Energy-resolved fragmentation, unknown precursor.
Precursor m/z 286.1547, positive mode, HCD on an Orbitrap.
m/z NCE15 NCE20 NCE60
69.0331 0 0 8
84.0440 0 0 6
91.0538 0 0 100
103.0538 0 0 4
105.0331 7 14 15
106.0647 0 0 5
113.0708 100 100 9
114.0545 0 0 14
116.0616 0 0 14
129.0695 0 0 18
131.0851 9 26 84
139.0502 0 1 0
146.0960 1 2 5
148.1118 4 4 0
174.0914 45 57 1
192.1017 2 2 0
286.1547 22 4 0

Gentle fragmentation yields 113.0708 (C5H9N2O+) as the main ion, while stronger fragmentation makes 91.0538 (C7H7+) the main ion.
- Which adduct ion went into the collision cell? [M+H]+
- Chemical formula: C16H19N3O2
- SMILES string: Cc1cc(CNC(=O)N2CCCC2c2ccccc2)no1
